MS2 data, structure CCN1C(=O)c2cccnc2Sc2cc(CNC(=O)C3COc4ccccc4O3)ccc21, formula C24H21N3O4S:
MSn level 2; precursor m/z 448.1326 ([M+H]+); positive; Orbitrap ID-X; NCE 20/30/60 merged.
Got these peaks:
107.0488=7 = C7H7O+
135.0438=20 = C8H7O2+
198.0368=62 = C12H8NS+
229.0427=20 = C12H9N2OS+
241.0426=21 = C13H9N2OS+
257.0741=100 = C14H13N2OS+
269.0740=66 = C15H13N2OS+
448.1320=60 = C24H22N3O4S+
